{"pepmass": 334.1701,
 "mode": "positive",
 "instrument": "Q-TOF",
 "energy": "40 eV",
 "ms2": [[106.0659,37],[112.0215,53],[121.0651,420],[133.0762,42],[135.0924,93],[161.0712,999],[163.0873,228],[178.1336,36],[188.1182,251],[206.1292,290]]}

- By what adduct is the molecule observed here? [M+H]+
- Elemental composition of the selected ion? C16H24N5OS+
- State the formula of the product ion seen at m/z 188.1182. C11H14N3+
- Formula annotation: C16H23N5OS
- Which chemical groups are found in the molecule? amide, tertiary amine, pyrazole, thiazole
- Structure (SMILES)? Cc1nc(CNC(=O)c2cnn3c2CC(CN(C)C)CC3)cs1
